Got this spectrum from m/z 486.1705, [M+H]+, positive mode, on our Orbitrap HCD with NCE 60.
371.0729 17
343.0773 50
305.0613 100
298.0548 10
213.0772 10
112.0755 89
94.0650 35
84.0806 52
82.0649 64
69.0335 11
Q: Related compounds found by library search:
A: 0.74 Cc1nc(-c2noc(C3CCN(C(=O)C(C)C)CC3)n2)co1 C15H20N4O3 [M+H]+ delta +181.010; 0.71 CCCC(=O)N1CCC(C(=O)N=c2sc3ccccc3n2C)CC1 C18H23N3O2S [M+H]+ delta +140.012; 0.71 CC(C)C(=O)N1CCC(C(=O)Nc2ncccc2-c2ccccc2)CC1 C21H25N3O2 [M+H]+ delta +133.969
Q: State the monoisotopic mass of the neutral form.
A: 485.1630
Q: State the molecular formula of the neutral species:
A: C24H25ClFN5O3
Q: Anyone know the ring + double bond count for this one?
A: 14
Q: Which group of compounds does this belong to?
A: Diazanaphthalenes / Benzodiazines
Q: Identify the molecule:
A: Afatinib
Q: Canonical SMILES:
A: CN(C)CC=CC(=O)Nc1cc2c(Nc3ccc(F)c(Cl)c3)ncnc2cc1OC1CCOC1
